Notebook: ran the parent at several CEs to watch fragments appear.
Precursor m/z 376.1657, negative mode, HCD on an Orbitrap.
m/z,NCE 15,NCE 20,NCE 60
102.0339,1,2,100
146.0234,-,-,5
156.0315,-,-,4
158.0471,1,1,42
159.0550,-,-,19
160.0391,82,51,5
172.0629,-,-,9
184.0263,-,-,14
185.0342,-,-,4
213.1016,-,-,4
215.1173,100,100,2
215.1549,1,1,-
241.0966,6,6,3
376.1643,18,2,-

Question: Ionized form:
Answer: [M-H]-
Question: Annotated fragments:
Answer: 215.1173 C13H15N2O-, 184.0263 C10H4N2O2-, 160.0391 C9H6NO2-, 159.0550 C9H7N2O-, 158.0471 C9H6N2O-
Question: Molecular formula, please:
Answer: C22H23N3O3
Question: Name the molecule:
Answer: EiM08-38448
Question: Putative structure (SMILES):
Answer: CC(C)Cn1nc(CC(=O)NCC(=O)c2ccccc2)c2ccccc2c1=O
